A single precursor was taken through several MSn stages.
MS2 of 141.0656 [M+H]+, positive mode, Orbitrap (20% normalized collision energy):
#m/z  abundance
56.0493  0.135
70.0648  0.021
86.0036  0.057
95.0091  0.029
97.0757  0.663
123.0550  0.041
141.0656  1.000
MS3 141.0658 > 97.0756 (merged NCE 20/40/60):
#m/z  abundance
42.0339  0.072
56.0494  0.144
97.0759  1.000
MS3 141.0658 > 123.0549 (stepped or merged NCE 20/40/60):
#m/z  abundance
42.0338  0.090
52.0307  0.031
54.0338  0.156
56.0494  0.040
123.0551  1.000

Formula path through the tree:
C6H9N2O2+ -(CO2)-> C5H9N2+
C6H9N2O2+ -(H2O)-> C6H7N2O+
Which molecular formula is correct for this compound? C6H8N2O2
Elucidated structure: Cc1c(C(=O)O)cnn1C
Name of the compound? 1,5-Dimethyl-1H-pyrazole-4-carboxylic acid
